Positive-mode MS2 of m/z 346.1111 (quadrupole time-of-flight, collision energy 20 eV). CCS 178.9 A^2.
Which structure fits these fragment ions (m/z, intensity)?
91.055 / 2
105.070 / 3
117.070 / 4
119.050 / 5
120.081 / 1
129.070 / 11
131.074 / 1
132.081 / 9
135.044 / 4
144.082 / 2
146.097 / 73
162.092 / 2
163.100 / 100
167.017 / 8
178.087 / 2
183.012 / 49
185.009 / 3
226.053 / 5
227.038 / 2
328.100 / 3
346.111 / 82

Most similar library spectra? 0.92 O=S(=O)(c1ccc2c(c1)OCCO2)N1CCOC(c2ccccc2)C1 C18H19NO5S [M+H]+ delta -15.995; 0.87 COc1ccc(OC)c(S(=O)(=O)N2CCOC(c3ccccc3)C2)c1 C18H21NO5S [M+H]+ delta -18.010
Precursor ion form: [M+H]+
What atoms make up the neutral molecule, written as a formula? C18H19NO4S
What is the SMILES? O=S(=O)(c1ccc2c(c1)CCO2)N1CCOC(c2ccccc2)C1
